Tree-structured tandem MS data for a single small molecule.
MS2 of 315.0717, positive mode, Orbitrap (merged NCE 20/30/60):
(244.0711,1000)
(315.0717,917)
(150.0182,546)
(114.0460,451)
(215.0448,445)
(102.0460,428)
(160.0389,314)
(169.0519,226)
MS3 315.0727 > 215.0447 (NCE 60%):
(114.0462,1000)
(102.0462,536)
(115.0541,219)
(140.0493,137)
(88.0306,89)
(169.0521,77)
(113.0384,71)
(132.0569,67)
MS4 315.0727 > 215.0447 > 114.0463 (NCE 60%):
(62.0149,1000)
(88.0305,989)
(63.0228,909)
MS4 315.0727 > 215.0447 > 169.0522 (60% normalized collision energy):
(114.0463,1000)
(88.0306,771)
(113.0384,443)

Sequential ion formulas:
C14H11N4O5+ -(C3H4N2O2)-> C11H7N2O3+ -(C2HN2O3)-> C9H6+
C14H11N4O5+ -(C3H4N2O2)-> C11H7N2O3+ -(NO2)-> C11H7NO+
{"adduct": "[M+H]+", "formula": "C14H10N4O5", "smiles": "O=C1CN(N=Cc2ccc(-c3ccc([N+](=O)[O-])cc3)o2)C(=O)N1", "name": "dantrolene"}
